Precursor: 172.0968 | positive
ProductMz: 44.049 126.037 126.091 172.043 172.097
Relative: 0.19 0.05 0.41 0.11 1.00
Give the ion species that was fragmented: [M+H]+. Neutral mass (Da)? 171.0895. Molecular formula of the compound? C8H13NO3. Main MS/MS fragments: 126.091 C7H12NO+, 44.049 C2H6N+. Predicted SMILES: CN1CC(C)(C(=O)O)CCC1=O. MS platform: Orbitrap ID-X. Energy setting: NCE 20.
